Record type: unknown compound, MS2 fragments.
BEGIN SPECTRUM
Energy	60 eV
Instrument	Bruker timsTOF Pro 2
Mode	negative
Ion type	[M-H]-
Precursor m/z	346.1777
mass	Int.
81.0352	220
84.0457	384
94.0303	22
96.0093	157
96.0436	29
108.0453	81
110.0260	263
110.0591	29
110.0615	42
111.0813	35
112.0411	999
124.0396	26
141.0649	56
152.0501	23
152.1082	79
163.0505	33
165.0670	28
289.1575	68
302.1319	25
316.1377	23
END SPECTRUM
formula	C18H25N3O4
smiles	c1occ(C)c1C(=O)N1CC(NC(=O)C2(C)CNC(=O)C2)C(C)(C)C1
